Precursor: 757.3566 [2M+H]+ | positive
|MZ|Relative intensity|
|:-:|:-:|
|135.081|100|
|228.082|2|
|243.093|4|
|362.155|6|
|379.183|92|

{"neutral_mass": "378.1744", "formula": "C23H23FN2O2", "smiles": "COc1cc(CNCc2cccc(NC(=O)c3ccc(F)cc3)c2)ccc1C", "name": "4-fluoro-N-[3-({[(3-methoxy-4-methylphenyl)methyl]amino}methyl)phenyl]benzamide", "instrument": "Bruker timsTOF Pro 2", "collision_energy": "stepped 20/40/60 eV", "ccs": "275.8"}
